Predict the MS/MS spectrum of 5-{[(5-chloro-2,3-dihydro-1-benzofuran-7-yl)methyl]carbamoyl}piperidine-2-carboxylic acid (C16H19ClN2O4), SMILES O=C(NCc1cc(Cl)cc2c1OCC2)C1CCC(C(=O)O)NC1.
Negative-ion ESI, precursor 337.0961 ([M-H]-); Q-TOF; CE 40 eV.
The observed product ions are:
72.045 ... 17.8 = C3H6NO-; 110.062 ... 83.2 = C6H8NO-; 127.088 ... 16.0 = C6H11N2O-; 153.012 ... 84.8 = C8H6ClO-; 154.051 ... 48.3 = C7H8NO3-; 171.078 ... 100.0 = C7H11N2O3-; 182.038 ... 86.2 = C9H9ClNO-; 202.088 ... 35.9 = C12H12NO2-; 208.053 ... 30.1 = C11H11ClNO-; 224.049 ... 19.8 = C11H11ClNO2-; 238.065 ... 46.2 = C12H13ClNO2-; 293.106 ... 17.1 = C15H18ClN2O2-
CCS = 182.1
